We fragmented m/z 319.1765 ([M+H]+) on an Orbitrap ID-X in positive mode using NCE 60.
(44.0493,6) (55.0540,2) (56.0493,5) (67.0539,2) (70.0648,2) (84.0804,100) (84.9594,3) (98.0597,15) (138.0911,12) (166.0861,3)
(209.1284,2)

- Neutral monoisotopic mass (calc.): 318.1692
- Give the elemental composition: C16H22N4O3
- Interpreted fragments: 138.0911 C8H12NO+, 98.0597 C5H8NO+, 84.0804 C5H10N+, 56.0493 C3H6N+, 44.0493 C2H6N+
- Groups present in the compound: amide, lactam, piperidine
- Connectivity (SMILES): O=C(C1CC(=O)N(C)C1)N1CCCC(Oc2ccc(C)nn2)C1
